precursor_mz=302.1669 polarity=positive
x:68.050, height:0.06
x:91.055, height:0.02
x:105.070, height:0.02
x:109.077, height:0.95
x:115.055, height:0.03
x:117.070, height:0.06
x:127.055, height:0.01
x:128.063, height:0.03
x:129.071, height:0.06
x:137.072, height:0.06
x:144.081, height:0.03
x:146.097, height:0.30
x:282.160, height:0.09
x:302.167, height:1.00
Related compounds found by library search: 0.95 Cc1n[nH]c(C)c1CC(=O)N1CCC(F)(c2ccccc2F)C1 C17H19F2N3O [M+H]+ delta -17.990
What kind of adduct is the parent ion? [M+H]+
neutral_monoisotopic_mass: 301.1590
Which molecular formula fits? C17H20FN3O
Precursor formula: C17H21FN3O+
Assign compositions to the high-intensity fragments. 282.160 C17H20N3O+; 137.072 C7H9N2O+; 117.070 C9H9+; 115.055 C6H8FO+; 68.050 C4H6N+
Identify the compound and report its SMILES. Cc1n[nH]c(C)c1CC(=O)N1CCC(F)(c2ccccc2)C1
MS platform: Bruker timsTOF Pro 2
Which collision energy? stepped 20/40/60 eV
CCS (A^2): 181.6
